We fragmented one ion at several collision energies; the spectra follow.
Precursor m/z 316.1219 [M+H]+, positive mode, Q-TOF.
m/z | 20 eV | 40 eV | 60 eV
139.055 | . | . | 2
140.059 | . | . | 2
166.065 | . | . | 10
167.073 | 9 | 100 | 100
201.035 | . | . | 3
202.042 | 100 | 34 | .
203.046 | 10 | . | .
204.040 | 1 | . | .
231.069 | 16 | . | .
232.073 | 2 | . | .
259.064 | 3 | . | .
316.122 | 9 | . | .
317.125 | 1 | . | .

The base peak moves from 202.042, C12H9ClN+, at the lowest energy to 167.073, C12H9N+, at the highest.
Main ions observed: 231.069 C13H12ClN2+; 202.042 C12H9ClN+; 167.073 C12H9N+; 166.065 C12H8N+. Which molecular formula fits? C17H18ClN3O. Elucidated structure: c1ccc(C(NCC(=O)NC2CC2)c2ccccn2)cc1Cl. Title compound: 2-{[(3-chlorophenyl)(pyridin-2-yl)methyl]amino}-N-cyclopropylacetamide.
